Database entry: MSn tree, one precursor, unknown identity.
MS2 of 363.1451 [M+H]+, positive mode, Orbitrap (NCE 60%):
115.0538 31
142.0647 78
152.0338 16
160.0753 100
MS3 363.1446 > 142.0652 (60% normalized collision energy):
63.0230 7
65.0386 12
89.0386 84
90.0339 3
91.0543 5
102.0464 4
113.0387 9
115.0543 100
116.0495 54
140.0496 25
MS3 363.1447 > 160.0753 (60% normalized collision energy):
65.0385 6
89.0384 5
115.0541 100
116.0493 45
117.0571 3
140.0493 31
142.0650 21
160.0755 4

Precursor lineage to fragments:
C20H19N4O3+ -(C10H11N3O3)-> C10H8N+
What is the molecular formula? C20H18N4O3
Output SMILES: Cc1cc2ccccc2nc1C(=O)N1CC2CC1C2c1ocnc1C(N)=O
